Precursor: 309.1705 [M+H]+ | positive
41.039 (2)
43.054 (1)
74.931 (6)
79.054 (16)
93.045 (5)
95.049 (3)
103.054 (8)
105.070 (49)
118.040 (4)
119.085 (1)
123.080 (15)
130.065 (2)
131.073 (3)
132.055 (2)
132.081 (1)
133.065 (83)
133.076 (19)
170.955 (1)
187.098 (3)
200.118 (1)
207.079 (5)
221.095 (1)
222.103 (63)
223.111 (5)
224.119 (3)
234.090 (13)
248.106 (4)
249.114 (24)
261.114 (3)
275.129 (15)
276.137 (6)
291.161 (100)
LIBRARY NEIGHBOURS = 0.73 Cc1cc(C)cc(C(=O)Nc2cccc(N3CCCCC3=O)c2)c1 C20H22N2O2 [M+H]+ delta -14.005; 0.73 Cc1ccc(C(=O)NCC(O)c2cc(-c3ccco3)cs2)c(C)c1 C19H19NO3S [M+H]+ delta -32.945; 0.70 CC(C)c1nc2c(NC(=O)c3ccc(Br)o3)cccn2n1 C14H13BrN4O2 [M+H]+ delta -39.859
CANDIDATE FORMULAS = C8H18F2N10O (-0.3 ppm), C18H20N4O (-1.6 ppm), C17H24O5 (+2.8 ppm), C11H17FN10 (+3.4 ppm); 12 CHNOPSFCl formulas within 5 ppm
FORMULA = C18H20N4O
PRECURSOR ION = C18H21N4O+
FRAGMENTS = 291.161 C18H19N4+; 133.065 C9H9O+; 105.070 C8H9+
NEUTRAL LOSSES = H2O (water) to 291.161
SMILES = Cc1ccc(C(=O)Nc2cccn3nc(C(C)C)nc23)cc1C
NAME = 3,4-DIMETHYL-N-[2-(PROPAN-2-YL)-[1,2,4]TRIAZOLO[1,5-A]PYRIDIN-8-YL]BENZAMIDE
INSTRUMENT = Orbitrap ID-X
COLLISION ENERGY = NCE 60%
